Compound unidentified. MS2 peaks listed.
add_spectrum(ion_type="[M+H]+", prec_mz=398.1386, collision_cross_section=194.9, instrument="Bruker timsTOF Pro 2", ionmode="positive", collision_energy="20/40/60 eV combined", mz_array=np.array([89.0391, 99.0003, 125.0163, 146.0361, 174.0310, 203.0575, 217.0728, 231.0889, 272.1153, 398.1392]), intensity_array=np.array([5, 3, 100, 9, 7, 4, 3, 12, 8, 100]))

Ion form [M+H]+; neutral M computed as 398.1386 - 1.0073 = 397.1313.
Formula: C20H20ClN5O2, +1.9 ppm, RDBE 13 (one of 136 candidates at 10 ppm).
Product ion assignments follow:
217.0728 C10H9N4O2+, loss of C10H12ClN
125.0163 C7H6Cl+, loss of C13H15N5O2; chlorobenzyl
89.0391 C7H5+, loss of C13H16ClN5O2
Final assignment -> 6-{4-[(4-chlorophenyl)methyl]-1,4-diazepane-1-carbonyl}-3H,4H-pyrido[3,4-d]pyrimidin-4-one, C20H20ClN5O2, O=C(c1cc2c(=O)[nH]cnc2cn1)N1CCCN(Cc2ccc(Cl)cc2)CC1
